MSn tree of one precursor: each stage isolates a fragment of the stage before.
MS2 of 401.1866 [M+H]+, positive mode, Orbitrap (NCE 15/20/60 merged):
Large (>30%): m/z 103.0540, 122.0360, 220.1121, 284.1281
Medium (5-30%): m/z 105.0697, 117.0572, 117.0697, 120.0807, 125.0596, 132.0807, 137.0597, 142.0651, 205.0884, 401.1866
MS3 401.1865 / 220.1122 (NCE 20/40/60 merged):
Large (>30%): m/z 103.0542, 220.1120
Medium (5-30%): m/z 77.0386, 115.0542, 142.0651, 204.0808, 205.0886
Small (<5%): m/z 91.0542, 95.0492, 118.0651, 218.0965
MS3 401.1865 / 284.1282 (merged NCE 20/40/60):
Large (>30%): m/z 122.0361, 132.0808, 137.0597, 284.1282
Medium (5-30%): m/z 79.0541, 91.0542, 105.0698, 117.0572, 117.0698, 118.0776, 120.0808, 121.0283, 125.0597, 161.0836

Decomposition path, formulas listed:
C25H25N2O3+, minus C9H11NO3 gives C16H14N+
C25H25N2O3+, minus C8H7N gives C17H18NO3+
FORMULA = C25H24N2O3
SMILES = COc1ccccc1OCC(=O)NCC(c1ccccc1)c1c[nH]c2ccccc12
